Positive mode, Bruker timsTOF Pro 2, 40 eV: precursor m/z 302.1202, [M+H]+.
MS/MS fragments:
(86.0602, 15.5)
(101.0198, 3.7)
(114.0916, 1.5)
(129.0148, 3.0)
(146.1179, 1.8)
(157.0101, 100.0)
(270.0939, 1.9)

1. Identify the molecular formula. C14H17F2NO4
2. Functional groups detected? amide; phenol; methoxy; benzene ring; morpholine; aryl fluoride
3. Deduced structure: COCCC1COCCN1C(=O)c1ccc(O)c(F)c1F
